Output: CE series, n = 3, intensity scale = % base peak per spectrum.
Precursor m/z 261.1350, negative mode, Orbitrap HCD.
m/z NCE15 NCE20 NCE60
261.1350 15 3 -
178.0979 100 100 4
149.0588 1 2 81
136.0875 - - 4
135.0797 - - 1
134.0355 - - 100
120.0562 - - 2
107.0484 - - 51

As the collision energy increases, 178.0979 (C9H12N3O-) gives way to 134.0355 (C6H4N3O-) as the dominant ion.
Precursor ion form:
[M-H]-
What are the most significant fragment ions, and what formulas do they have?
178.0979 C9H12N3O-; 149.0588 C7H7N3O-; 134.0355 C6H4N3O-; 107.0484 C5H5N3-
Elemental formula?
C13H18N4O2
2D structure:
CCN(C(C)=O)c1ccc(NC(=O)NC2CC2)cn1
